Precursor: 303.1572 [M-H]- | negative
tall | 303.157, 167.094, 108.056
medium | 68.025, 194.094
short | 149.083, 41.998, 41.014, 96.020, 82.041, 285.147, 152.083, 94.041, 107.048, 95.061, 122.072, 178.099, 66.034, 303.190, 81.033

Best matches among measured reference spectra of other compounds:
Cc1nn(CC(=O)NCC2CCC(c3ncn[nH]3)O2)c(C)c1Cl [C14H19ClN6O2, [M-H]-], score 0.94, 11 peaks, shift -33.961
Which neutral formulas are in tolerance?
C14H28N2OS2 (+0.6 ppm), C14H20N6O2 (-1.0 ppm), C19H22F2O (+2.0 ppm), C13H24N2O6 (+3.4 ppm), C11H21FN6O3 (-4.7 ppm); 10 CHNOPSFCl formulas within 5 ppm
MolecularFormula:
C14H20N6O2
Peak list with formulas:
194.094 C9H12N3O2-, 167.094 C7H11N4O-, 149.083 C7H9N4-, 108.056 C5H6N3-, 68.025 C2H2N3-
List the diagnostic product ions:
41.998 = cyanate
Please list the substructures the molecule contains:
amide, pyrazole
Propose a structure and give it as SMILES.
Cc1cc(C)n(CC(=O)NCC2CCC(c3ncn[nH]3)O2)n1
Instrument:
Orbitrap ID-X
Energy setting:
merged NCE 20/30/60
